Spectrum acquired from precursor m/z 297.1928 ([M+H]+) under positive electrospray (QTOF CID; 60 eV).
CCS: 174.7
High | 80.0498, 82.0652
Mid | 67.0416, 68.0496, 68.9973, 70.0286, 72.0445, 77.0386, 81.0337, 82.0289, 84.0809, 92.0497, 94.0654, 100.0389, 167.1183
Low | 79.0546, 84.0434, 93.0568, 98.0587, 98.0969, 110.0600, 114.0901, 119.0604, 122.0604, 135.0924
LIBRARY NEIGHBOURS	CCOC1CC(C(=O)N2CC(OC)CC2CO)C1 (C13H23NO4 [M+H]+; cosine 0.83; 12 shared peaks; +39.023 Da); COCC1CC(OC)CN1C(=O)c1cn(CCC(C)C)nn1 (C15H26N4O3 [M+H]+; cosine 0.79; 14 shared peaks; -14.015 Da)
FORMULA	C14H24N4O3
GROUPS	amide; alcohol; methoxy; pyrrolidine
SMILES	n1(CCC(C)C)cc(C(=O)N2CC(OC)CC2CO)nn1
